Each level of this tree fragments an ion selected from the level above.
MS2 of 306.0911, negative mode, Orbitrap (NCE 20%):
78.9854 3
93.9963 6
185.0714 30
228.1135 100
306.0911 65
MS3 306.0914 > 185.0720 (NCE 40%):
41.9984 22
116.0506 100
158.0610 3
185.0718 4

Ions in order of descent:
C14H16N3O3S- -(C3H7NO2S)-> C11H9N2O-
Which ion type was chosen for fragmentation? [M-H]-. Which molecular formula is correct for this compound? C14H17N3O3S. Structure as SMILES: CS(=O)(=O)N1CCN(C(=O)c2cccc3cc[nH]c23)CC1.
